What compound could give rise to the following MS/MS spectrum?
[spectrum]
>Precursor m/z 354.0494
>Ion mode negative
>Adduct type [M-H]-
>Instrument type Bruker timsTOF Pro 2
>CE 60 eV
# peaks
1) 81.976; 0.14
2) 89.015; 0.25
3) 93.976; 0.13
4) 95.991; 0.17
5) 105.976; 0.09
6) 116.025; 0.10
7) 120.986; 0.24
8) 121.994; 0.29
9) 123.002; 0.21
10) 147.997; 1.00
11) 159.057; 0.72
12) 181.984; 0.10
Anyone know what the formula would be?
C16H13N5OS2
Substructures:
aniline nitrogen, thioether, benzene ring, thiophene, pyrimidine
Structure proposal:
Cc1cccc(-c2nc(CSc3nc(N)c4ccsc4n3)no2)c1
